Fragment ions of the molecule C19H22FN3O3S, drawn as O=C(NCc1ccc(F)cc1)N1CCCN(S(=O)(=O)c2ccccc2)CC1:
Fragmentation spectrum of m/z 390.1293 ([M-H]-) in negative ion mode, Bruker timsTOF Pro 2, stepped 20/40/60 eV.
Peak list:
141.001(0.154) = C6H5O2S-
156.011(0.088)
156.015(0.030)
182.026(0.039)
239.086(1.000) = C11H15N2O2S-
Ion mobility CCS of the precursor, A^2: 187.6
